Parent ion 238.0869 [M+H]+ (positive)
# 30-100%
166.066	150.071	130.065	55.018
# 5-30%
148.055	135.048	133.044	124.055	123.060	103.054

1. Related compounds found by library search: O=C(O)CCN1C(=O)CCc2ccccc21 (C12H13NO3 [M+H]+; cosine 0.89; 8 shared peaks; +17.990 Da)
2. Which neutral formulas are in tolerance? C8H11N7S (-0.2 ppm), C7H13ClFN5O (+1.5 ppm), C12H12FNO3 (-2.1 ppm), C6H13FN5O2P (+2.3 ppm); 8 CHNOPSFCl formulas within 5 ppm
3. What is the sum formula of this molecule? C12H12FNO3
4. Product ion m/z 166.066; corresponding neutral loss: C3H4O2
5. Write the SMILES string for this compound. O=C(O)CCN1C(=O)CCc2cc(F)ccc21
6. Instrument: Orbitrap ID-X
7. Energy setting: NCE 60
